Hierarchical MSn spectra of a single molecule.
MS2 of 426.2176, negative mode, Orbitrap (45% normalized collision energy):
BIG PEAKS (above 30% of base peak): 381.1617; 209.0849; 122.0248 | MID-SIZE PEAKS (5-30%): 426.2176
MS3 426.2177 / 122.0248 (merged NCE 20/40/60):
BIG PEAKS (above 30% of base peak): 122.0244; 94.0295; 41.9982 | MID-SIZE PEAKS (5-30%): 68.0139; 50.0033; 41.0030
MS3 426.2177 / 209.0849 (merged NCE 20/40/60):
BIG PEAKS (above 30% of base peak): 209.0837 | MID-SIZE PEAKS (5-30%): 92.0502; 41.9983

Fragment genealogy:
C27H28N3O2-, minus C13H17N2O gives C14H11NO-
Fragmented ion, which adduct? [M-H]-
What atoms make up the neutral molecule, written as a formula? C27H29N3O2
What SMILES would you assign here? Cc1ccccc1C(=O)Nc1ccc(C(=O)N2CCCC(N(C)C)c3ccccc32)cc1
Chemical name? Mozavaptan
